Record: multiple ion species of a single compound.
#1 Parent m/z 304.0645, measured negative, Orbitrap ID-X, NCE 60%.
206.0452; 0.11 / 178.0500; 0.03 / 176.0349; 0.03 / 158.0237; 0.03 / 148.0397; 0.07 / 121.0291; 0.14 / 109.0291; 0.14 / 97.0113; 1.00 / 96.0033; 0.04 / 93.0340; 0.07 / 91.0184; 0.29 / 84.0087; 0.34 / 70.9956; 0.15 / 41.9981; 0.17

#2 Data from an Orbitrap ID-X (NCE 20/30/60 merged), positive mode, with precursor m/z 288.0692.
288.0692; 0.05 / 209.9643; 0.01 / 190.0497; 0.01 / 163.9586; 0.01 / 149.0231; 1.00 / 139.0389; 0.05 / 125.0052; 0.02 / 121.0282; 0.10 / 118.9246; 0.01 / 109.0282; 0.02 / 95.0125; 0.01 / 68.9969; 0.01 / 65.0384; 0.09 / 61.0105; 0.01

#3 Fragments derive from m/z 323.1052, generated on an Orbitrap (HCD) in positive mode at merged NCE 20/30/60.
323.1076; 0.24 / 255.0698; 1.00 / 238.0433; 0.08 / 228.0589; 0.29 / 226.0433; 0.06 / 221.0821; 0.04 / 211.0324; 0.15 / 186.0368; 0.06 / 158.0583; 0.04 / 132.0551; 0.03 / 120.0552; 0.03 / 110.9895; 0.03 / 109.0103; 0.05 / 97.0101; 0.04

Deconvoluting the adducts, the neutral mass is 305.0718 from 304.0645 as [M-H]-; 305.0725 from 288.0692 as [M+H-H2O]+; 305.0714 from 323.1052 as [M+NH4]+.
What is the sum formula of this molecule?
C15H15NO4S
Which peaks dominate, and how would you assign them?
from the [M+NH4]+ precursor, 228.0589 C14H12OS+, 226.0433 C14H10OS+, 110.9895 C5H3OS+, 109.0103 C6H5S+, 97.0101 C5H5S+
Best-matching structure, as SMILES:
Cc1ccsc1C(O)CNC(=O)c1ccc2c(c1)OCO2
